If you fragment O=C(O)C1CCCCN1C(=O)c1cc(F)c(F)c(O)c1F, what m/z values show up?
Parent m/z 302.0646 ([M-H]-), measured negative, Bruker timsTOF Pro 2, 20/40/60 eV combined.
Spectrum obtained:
- Abundant: 238.0690, 282.0587, 302.0651, 127.0003, 258.0762
- Less abundant: 190.0314, 145.9987, 210.0743, 218.0624, 196.0219, 206.0621, 99.0057
CCS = 161.0
